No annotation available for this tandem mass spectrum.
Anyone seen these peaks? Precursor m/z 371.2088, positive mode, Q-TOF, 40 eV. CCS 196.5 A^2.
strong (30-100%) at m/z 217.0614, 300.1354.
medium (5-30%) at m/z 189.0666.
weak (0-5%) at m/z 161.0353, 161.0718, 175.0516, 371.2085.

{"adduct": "[M+H]+", "neutral_mass": "370.2005", "formula": "C20H26N4O3", "rdbe": "10", "groups": "amide, tertiary amine, benzene ring, piperidine, pyrrolidine, pyrimidine", "smiles": "CCn1c(=O)[nH]c2cc(C(=O)N3CCCC(N4CCCC4)C3)ccc2c1=O"}
